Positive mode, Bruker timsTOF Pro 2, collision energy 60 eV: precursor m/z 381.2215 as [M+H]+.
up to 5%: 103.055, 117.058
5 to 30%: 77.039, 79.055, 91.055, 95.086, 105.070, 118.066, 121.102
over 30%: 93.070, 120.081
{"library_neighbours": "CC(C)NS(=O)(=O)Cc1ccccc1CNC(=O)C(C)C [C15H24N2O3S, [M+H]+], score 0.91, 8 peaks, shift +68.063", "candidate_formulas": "C20H32N2O3S (+2.3 ppm), C17H36N2O3S2 (-6.6 ppm), C16H34ClN4O2P (+9.0 ppm), C16H28N8OS (+9.3 ppm); 49 CHNOPSFCl formulas within 10 ppm", "formula": "C20H32N2O3S", "fragments": "120.081 C8H10N+, 118.066 C8H8N+, 93.070 C7H9+, 91.055 C7H7+, 79.055 C6H7+", "groups": "amide; sulfonamide; benzene ring", "smiles": "CC(C)NS(=O)(=O)Cc1ccccc1CNC(=O)CCC1CCCCC1"}
